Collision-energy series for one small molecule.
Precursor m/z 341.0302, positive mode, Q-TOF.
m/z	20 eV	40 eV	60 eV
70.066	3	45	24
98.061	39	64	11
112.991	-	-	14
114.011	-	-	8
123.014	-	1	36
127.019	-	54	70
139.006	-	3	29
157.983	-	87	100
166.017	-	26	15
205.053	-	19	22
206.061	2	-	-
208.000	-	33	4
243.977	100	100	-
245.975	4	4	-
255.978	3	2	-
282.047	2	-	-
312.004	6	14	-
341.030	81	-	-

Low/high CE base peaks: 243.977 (C8H7ClN3S2+) / 157.983 (C6H5ClNS+).
Precursor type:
[M+H]+
Identify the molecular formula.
C13H13ClN4OS2
Which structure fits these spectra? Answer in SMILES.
C1CC(C(=O)Nc2ccc(Sc3nncs3)c(Cl)c2)CN1
